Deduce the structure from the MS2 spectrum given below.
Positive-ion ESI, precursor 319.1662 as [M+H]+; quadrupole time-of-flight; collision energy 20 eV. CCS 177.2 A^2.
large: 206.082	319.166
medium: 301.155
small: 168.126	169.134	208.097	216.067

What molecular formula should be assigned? C17H22N2O4
Structure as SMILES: N1(C(=O)CN2CCOc3c(cccc3C(=O)O)C2)CCCCC1
